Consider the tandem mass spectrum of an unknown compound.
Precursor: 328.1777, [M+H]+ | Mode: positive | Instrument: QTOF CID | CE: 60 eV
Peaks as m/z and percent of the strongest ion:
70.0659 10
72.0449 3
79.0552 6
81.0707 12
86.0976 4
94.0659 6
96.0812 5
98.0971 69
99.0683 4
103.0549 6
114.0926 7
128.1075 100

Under [M+H]+, neutral M equals 328.1777 - 1.0073 = 327.1704 Da.
A 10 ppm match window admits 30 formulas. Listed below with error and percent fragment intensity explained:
C14H22FN5O3 -0.7 ppm, 100%
C15H26N3O3P -2.3 ppm, 100%
C17H21N5O2 +2.7 ppm, 100%
C16H25NO6 +6.8 ppm, 100%
No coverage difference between C17H21N5O2 and C16H25NO6 was observed; formula = C17H21N5O2 (+2.7 ppm, RDBE 10).
Product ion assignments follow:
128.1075 C7H14NO+, loss of C10H8N4O
114.0926 C6H12NO+, loss of C11H10N4O
98.0971 C6H12N+, loss of C11H10N4O2
81.0707 C6H9+, loss of C11H13N5O2
70.0659 C4H8N+, loss of C13H14N4O2
Fragment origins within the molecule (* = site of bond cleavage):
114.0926 *N1CCOC(C)(C)C1
Assigned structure CC1(C)CN(C(=O)Cn2nnnc2C=Cc2ccccc2)CCO1; molecular formula C17H21N5O2.
